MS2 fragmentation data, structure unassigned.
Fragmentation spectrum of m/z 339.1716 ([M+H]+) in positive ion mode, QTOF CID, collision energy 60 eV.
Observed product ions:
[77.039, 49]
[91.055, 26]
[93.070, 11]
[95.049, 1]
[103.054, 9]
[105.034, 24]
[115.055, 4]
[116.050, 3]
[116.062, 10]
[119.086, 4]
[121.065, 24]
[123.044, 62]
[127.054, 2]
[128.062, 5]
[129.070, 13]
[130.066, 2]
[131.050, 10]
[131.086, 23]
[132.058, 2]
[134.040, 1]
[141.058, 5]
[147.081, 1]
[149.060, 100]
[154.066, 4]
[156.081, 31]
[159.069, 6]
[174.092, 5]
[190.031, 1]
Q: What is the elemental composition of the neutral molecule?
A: C20H22N2O3
Q: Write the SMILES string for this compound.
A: Cc1cccc2c1CCN(C(=O)NCc1ccc3c(c1)OCCO3)C2
